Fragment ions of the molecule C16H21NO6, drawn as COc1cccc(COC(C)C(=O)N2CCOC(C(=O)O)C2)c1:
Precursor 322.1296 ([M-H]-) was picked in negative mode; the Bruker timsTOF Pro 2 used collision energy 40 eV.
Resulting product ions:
{"mz": [130.051,114.055,209.081,107.050,98.060,220.099,121.065,116.071,106.043,137.059,135.046,322.132,71.013,105.033,106.051,72.046,264.091,92.027],
 "ab": [100,47,46,25,20,19,19,15,9,9,7,5,4,4,3,3,3,2],
 "annotation": ["C5H8NO3-","C5H8NO2-","","C7H7O-","C5H8NO-","C12H14NO3-","C8H9O-","C5H10NO2-","C7H6O-","","C8H7O2-","C16H20NO6-","C3H3O2-","C7H5O-","","C3H6NO-","","C6H4O-"]}
